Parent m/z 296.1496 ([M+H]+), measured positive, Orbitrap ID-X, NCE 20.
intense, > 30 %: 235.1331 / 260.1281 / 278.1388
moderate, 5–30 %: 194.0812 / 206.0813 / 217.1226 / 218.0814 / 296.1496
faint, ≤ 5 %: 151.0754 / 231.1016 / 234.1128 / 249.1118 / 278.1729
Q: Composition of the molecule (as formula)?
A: C15H21NO5
Q: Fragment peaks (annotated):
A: 278.1388 C15H20NO4+; 260.1281 C15H18NO3+; 235.1331 C14H19O3+; 218.0814 C12H12NO3+; 217.1226 C14H17O2+
Q: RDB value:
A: 6
Q: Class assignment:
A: Isoindoles and derivatives / Isoindoles
Q: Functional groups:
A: lactam, alcohol, methoxy, benzene ring
Q: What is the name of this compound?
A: Arcopiniol C
Q: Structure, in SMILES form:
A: COc1c(C)c(OCC(O)C(C)(C)O)cc2c1CNC2=O
